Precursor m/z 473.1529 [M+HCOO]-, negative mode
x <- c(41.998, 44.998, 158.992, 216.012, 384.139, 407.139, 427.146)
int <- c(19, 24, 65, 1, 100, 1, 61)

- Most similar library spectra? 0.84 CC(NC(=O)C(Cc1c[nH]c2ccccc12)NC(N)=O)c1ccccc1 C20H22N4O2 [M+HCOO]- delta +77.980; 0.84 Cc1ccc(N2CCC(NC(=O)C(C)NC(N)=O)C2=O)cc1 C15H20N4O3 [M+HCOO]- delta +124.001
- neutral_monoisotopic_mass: 428.1530
- Which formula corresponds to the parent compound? C18H25FN4O5S
- Which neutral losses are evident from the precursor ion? CH2O2 (formic acid from the adduct) to 427.146
- Structure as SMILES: NC(=O)N1CCCC(CNC(=O)C2CC(O)CN2S(=O)(=O)c2ccc(F)cc2)C1
- Instrument: Orbitrap ID-X
- CE: NCE 20%
